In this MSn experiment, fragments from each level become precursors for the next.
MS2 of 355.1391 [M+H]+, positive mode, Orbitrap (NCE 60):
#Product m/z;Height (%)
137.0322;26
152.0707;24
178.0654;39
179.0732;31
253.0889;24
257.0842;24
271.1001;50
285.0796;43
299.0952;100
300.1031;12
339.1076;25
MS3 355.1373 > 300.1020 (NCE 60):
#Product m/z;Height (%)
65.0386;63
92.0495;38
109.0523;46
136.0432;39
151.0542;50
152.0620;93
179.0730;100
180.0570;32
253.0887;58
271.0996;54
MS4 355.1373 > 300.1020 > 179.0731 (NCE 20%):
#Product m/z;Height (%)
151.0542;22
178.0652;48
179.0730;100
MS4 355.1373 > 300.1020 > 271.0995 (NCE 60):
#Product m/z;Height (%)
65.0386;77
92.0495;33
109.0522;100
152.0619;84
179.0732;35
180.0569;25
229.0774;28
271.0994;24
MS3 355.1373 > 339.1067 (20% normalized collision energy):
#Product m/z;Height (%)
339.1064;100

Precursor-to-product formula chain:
C16H18F3N4O2+ -(CH5F2)-> C15H13FN4O2+ -(C7H5O2)-> C8H8FN4+
C16H18F3N4O2+ -(CH5F2)-> C15H13FN4O2+ -(CHO)-> C14H12FN4O+
C16H18F3N4O2+ -(CH4)-> C15H14F3N4O2+
1. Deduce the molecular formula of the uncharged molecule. C16H17F3N4O2
2. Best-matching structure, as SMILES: n1c(Nc2ccc(OC)c(OC)c2)ncc(C(F)(F)F)c1NC1CC1
